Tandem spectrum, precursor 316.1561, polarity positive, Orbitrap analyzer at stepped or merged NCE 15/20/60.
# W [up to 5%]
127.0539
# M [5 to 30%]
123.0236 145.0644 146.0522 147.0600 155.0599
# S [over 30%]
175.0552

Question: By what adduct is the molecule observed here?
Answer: [M+H]+
Question: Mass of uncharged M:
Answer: 315.1495
Question: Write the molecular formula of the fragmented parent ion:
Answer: C16H19FN5O+
Question: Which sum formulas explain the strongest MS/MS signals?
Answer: 175.0552 C11H8FO+, 147.0600 C10H8F+, 146.0522 C10H7F+, 145.0644 C10H9O+
Question: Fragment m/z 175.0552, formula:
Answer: C11H8FO+
Question: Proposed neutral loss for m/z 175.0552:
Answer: C5H11N5
Question: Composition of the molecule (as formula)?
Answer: C16H18FN5O
Question: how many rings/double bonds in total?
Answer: 10
Question: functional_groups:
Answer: aniline nitrogen, benzene ring, furan, aryl fluoride
Question: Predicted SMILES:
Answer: CCCCn1nnnc1NCc1ccc(-c2ccc(F)cc2)o1
